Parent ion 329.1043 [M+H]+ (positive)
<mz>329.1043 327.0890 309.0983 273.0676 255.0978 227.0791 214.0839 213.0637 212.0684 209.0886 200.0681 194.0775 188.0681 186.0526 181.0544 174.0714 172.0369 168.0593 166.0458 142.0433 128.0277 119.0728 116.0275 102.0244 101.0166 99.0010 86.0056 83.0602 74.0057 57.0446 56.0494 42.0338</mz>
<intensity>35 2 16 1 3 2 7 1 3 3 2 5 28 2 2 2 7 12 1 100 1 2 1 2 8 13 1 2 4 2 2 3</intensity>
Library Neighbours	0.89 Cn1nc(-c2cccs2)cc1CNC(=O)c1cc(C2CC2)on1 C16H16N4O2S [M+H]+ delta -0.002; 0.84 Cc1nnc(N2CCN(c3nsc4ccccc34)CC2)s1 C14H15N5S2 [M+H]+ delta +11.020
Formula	C14H15F3N4S
Fragments	309.0983 C14H15F2N4S+; 188.0681 C9H9F3N+; 168.0593 C7H10N3S+; 142.0433 C5H8N3S+; 99.0010 C3H3N2S+
Smiles	Cc1nnc(N2CCN(c3cccc(C(F)(F)F)c3)CC2)s1
Instrument	Orbitrap ID-X
Collision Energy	NCE 45%
